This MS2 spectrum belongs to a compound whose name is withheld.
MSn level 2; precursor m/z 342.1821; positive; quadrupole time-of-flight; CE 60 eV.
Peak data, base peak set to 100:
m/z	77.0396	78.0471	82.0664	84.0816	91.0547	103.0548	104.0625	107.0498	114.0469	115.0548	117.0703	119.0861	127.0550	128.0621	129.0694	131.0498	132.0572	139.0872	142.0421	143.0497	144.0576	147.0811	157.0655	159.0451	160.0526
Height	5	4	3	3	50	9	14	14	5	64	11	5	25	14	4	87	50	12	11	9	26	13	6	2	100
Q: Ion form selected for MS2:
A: [M+H]+
Q: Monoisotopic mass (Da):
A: 341.1739
Q: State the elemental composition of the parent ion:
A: C19H24N3O3+
Q: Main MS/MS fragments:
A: 160.0526 C8H6N3O+; 132.0572 C7H6N3+; 131.0498 C9H7O+; 115.0548 C9H7+; 91.0547 C7H7+
Q: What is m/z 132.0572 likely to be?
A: C7H6N3+
Q: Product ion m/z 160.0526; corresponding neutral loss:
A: C11H18O2
Q: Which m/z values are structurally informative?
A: 91.0547 = benzyl/tropylium
Q: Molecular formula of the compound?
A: C19H23N3O3
Q: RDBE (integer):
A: 10
Q: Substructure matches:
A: amide; methoxy; benzene ring; piperidine
Q: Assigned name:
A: 1-[(1R,2R)-2-(2-methoxyphenyl)cyclopropanecarbonyl]-3-(3-methyl-1,2,4-oxadiazol-5-yl)piperidine
Q: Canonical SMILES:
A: COc1ccccc1C1CC1C(=O)N1CCCC(c2nc(C)no2)C1
